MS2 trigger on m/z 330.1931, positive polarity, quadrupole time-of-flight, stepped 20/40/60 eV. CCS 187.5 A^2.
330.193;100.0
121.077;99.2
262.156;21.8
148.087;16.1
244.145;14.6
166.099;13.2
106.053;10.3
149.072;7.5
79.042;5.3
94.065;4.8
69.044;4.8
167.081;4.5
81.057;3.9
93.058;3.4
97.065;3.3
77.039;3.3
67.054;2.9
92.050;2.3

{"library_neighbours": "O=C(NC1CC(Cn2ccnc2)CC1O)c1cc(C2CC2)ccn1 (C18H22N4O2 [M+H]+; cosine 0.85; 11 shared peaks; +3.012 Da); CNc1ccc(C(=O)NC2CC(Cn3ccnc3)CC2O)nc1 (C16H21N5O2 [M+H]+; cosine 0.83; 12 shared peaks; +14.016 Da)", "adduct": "[M+H]+", "neutral_mass": "329.1852", "formula": "C17H23N5O2", "rdbe": "9", "groups": "amide; alcohol; pyridine; imidazole", "smiles": "CN(C)c1ccnc(C(=O)NC2CC(Cn3ccnc3)CC2O)c1"}
